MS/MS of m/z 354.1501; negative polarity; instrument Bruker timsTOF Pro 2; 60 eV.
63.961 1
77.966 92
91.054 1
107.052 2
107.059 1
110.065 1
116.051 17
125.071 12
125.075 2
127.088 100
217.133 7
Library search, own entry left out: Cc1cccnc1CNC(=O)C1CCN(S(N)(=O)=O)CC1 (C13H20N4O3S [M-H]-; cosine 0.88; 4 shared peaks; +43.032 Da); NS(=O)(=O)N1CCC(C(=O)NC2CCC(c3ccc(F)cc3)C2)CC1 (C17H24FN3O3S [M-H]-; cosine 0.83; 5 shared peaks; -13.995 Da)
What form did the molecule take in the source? [M-H]-
Which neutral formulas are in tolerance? C14H19F2N7O2 (+1.5 ppm), C16H25N3O4S (+2.3 ppm), C13H24ClF2N5O2 (-3.6 ppm), C12H25N3O9 (-4.8 ppm), C16H25F4NOS (-5.4 ppm); 59 CHNOPSFCl formulas within 10 ppm
Give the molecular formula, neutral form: C16H25N3O4S
Assign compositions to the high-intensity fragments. 217.133 C13H17N2O-, 127.088 C6H11N2O-, 125.071 C6H9N2O-, 116.051 C8H6N-, 77.966 NO2S-
Report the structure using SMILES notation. S(N)(=O)(=O)N1CCC(C(=O)NCc2ccccc2COCC)CC1
Identify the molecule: N-{[2-(ethoxymethyl)phenyl]methyl}-1-sulfamoylpiperidine-4-carboxamide
